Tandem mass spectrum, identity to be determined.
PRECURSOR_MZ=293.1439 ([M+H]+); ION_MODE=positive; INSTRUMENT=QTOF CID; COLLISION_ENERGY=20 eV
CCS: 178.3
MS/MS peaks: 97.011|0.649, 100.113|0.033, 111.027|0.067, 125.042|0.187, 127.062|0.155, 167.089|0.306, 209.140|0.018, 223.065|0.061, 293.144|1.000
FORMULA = C14H20N4OS
SMILES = CCC(CC)C(NC(=O)Cn1cncn1)c1cccs1
